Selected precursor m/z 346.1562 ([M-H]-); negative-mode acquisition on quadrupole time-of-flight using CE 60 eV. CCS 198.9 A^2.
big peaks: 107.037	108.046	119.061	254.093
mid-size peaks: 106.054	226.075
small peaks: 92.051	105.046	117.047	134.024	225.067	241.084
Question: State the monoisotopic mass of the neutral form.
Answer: 347.1634
Question: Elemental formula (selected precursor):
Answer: C21H20N3O2-
Question: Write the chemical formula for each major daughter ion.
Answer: 254.093 C14H12N3O2-, 226.075 C13H10N2O2-, 119.061 C7H7N2-, 108.046 C6H6NO-, 107.037 C6H5NO-
Question: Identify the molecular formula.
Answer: C21H21N3O2
Question: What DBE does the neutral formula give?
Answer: 13
Question: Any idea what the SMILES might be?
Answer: Cc1ccc(C(=O)Nc2ccc(NCCc3ccccc3)cc2)c(=O)[nH]1
